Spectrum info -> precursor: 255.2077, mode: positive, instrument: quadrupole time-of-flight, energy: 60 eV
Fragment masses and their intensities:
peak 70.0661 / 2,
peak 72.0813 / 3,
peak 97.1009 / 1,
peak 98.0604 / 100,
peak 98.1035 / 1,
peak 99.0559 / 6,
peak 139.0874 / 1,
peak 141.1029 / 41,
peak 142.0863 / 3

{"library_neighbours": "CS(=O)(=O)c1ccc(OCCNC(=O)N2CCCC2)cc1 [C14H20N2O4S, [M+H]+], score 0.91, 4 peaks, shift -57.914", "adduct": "[M+H]+", "candidate_formulas": "C14H26N2O2 (+3.9 ppm), C7H23FN8O (+10.0 ppm)", "formula": "C14H26N2O2", "groups": "urea; pyrrolidine", "name": "N-{2-[(2-methylcyclohexyl)oxy]ethyl}pyrrolidine-1-carboxamide", "smiles": "CC1CCCCC1OCCNC(=O)N1CCCC1"}
